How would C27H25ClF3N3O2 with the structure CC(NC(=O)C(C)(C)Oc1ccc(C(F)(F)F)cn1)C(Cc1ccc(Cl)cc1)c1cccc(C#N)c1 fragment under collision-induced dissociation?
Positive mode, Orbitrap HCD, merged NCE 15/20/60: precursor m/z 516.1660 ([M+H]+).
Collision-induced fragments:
strong (>30%): 125.0152 [C7H6Cl+] 130.0651 [C9H8N+] 164.0319 [C6H5F3NO+] 232.0583 [C10H9F3NO2+] 353.1413 [C21H22ClN2O+]
medium (5-30%): 58.0650 [C3H8N+] 69.0334 [C4H5O+] 86.0599 [C4H8NO+] 139.0309 [C8H8Cl+]
weak (<5%): 103.0541 [C8H7+] 204.0635 [C9H9F3NO+] 226.0426 325.1468 [C20H22ClN2+]
